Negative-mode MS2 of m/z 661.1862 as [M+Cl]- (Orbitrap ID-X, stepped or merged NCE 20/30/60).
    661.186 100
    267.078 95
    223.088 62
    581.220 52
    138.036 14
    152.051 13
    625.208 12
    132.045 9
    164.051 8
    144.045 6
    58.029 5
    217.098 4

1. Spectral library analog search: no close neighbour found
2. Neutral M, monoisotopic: 626.2188
3. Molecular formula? C31H32F2N4O8
4. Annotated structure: CC(=O)NCC1CN(c2ccc(OCC3(O)CCN(c4cc5c(cc4F)c(=O)c(C(=O)O)cn5C4CC4)CC3)c(F)c2)C(=O)O1
